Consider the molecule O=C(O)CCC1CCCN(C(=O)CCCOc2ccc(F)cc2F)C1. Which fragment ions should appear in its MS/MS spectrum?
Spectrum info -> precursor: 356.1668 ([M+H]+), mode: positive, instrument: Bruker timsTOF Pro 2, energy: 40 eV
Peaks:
95.0863 ... 8; 96.0817 ... 39; 123.0817 ... 6; 138.0927 ... 8; 140.1080 ... 74; 157.0477 ... 5
158.1188 ... 14; 226.1446 ... 100
CCS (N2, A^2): 182.2
